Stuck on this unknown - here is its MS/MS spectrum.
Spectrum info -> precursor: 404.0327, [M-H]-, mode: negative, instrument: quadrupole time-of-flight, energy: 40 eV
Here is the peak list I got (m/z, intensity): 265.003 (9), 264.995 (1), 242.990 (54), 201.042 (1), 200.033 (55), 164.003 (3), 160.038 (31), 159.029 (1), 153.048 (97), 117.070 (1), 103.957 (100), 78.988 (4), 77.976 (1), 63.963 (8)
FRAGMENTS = 200.033 C9H5F3NO-, 160.038 C7H5F3N-, 103.957 C2O3S-
FORMULA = C17H15ClF3NO3S
SMILES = CC(c1ccc(Cl)cc1)S(=O)(=O)CC(=O)Nc1ccc(C(F)(F)F)cc1
